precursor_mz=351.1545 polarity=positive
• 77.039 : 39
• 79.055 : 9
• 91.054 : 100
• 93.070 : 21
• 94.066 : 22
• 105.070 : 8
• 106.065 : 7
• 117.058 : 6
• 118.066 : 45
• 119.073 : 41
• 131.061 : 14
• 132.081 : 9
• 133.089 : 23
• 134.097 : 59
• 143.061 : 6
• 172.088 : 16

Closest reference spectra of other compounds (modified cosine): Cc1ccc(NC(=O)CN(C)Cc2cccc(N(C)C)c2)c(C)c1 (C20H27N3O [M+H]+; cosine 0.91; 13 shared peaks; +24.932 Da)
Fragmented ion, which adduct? [M+H]+
Possible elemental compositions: C14H26ClF3O4 (+0.1 ppm), C18H20F6 (+0.9 ppm), C16H17F3N6 (+1.6 ppm), C17H31ClOS2 (-9.3 ppm), C14H19FN8S (+9.9 ppm); 73 CHNOPSFCl formulas within 10 ppm
Candidate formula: C16H17F3N6
Formula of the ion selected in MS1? C16H18F3N6+
Structure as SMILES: CN(C)c1cccc(CN(C)c2nc(C(F)(F)F)nc3[nH]cnc23)c1
Known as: N-{[3-(dimethylamino)phenyl]methyl}-N-methyl-2-(trifluoromethyl)-9H-purin-6-amine
MS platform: Bruker timsTOF Pro 2
Energy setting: 60 eV
CCS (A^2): 175.8
